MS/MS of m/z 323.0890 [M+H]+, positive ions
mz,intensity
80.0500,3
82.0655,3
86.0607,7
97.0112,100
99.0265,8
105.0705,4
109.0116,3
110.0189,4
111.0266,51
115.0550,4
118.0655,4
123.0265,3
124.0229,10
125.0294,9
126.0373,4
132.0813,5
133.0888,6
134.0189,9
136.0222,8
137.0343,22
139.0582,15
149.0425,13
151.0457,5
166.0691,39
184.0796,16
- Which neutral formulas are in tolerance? C8H15F4N4O3P (-0.2 ppm), C15H15F5S (+0.8 ppm), C15H18N2O2S2 (+2.3 ppm), C14H14N2O7 (+5.0 ppm); 85 CHNOPSFCl formulas within 10 ppm
- Based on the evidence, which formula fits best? C15H18N2O2S2
- Please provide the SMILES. CC1CN(C(=O)NCc2ccsc2)CC(c2ccsc2)O1
- Instrument: Bruker timsTOF Pro 2
- Collision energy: 40 eV
- CCS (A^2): 176.8
